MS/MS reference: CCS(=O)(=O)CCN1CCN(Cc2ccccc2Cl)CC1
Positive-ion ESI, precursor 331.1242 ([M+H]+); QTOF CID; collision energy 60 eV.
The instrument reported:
mz:70.0651 ab:5 <C4H8N+>
mz:83.0602 ab:7 <C4H7N2+>
mz:84.0677 ab:11 <C4H8N2+>
mz:84.0806 ab:3 <C5H10N+>
mz:89.0386 ab:18 <C7H5+>
mz:90.0465 ab:5 <C7H6+>
mz:97.0767 ab:2 <C5H9N2+>
mz:98.9998 ab:8
mz:113.1069 ab:5 <C6H13N2+>
mz:125.0156 ab:100 <C7H6Cl+>
mz:164.0738 ab:2 <C6H14NO2S+>
mz:168.0573 ab:2 <C9H11ClN+>
